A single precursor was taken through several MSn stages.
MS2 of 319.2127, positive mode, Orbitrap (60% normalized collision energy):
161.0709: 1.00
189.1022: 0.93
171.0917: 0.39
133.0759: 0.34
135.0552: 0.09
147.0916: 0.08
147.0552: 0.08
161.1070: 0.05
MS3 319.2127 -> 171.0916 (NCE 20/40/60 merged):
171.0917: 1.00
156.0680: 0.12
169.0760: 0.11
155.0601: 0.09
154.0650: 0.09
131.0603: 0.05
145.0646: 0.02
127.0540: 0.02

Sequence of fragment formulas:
C17H27N4O2+ -(C6H16N2O2)-> C11H11N2+
1. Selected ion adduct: [M+H]+
2. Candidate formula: C17H26N4O2
3. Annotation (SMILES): O=C(c1cccnc1N1CCCCC1)N1CCN(CCO)CC1
